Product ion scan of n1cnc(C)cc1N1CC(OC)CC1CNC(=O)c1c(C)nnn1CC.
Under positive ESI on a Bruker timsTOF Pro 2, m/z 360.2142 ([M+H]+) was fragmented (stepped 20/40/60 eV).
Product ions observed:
82.029(0.092)|93.046(0.034)|110.062(0.092)|112.088(0.022)|122.072(0.025)|134.072(0.177)|138.067(0.027)|160.088(0.050)|166.099(0.027)|172.088(0.036)|174.104(0.204)|206.130(0.195)|217.110(0.057)|249.136(0.158)|360.216(1.000)
Collision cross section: 187.9
